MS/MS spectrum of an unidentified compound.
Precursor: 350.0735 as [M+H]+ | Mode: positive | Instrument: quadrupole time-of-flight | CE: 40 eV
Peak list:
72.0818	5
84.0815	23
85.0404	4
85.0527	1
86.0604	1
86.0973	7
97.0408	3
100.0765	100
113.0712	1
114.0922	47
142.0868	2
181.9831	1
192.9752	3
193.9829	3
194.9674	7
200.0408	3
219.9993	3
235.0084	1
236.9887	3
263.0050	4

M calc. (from [M+H]+): 350.0735 - 1.0073 = 349.0662 Da
10 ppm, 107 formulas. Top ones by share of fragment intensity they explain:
C13H11N5O7 +1.1 ppm, 95%
C16H16ClN3O2S +3.0 ppm, 99%
C9H15F3N3O6P +3.3 ppm, 96%
C15H16N3O3PS +3.5 ppm, 99%
In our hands C16H16ClN3O2S and C15H16N3O3PS covered the product ions equally; we went with C16H16ClN3O2S (+3.0 ppm, RDBE 10).
The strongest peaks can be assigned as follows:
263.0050 C12H8ClN2OS+, loss of morpholine (C4H9NO)
236.9887 C10H6ClN2OS+, loss of C6H11NO
114.0922 C6H12NO+, loss of C10H5ClN2OS
100.0765 C5H10NO+, loss of C11H7ClN2OS; methylene-morpholinium
97.0408 C4H5N2O+, loss of C12H12ClNOS
86.0973 C5H12N+, loss of C11H5ClN2O2S
85.0404 C3H5N2O+, loss of C13H12ClNOS
84.0815 C5H10N+, loss of C11H7ClN2O2S
72.0818 C4H10N+, loss of C12H7ClN2O2S
Cleaved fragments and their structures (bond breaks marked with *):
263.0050 *CC(*)c1nnc(-c2sc3ccccc3c2Cl)o1
236.9887 *c1nnc(-c2sc3ccccc3c2Cl)o1
114.0922 *C1CN(CC)CCO1
86.0973 *CCN(C*)CC
The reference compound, CCN1CCOC(c2nnc(-c3sc4ccccc4c3Cl)o2)C1, has the formula C16H16ClN3O2S.
